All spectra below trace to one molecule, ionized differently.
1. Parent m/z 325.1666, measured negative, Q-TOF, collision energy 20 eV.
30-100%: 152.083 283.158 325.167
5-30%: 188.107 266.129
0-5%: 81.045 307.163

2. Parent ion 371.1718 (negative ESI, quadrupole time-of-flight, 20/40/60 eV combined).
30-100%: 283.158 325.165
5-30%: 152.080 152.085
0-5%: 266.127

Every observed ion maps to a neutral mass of 326.1739 from 325.1666 as [M-H]-, 326.1736 from 371.1718 as [M+HCOO]-.
What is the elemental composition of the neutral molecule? C18H22N4O2. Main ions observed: from the [M-H]- precursor, 283.158 C16H19N4O-; 266.129 C16H16N3O-; 188.107 C12H14NO-; 152.083 C7H10N3O-. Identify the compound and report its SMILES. CC(=O)N1CCc2ccccc2C1CC(=O)NCc1cncn1C.
